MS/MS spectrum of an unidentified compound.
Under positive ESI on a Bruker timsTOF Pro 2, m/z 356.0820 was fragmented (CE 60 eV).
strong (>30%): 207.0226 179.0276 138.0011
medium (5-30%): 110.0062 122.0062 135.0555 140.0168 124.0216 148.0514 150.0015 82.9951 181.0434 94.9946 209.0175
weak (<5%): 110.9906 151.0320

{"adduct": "[M+H]+", "formula": "C16H13N5O3S", "groups": "amide; benzene ring; thiophene; imidazole; pyrimidine", "smiles": "Cc1c(C(=O)Nc2ccc3[nH]c(=O)[nH]c3c2)sc2ncn(C)c(=O)c12"}
